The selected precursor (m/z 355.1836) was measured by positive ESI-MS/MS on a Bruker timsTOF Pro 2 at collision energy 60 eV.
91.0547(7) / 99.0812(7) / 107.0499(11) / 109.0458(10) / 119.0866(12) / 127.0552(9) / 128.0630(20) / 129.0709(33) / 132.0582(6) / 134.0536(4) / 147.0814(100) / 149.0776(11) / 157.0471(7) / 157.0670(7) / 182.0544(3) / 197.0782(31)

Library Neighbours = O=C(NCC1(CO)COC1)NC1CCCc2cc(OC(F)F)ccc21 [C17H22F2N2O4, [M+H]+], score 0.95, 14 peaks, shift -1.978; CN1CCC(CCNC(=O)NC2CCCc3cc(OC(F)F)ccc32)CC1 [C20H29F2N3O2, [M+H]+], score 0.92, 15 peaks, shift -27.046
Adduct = [M+H]+
Formula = C18H24F2N2O3
Precursor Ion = C18H25F2N2O3+
Fragments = 197.0782 C11H11F2O+, 157.0471 C8H7F2O+, 91.0547 C7H7+
Diagnostic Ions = 91.0547 = benzyl/tropylium
Rdbe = 7
Smiles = O=C(NCC1CCOCC1)NC1CCCc2cc(OC(F)F)ccc21
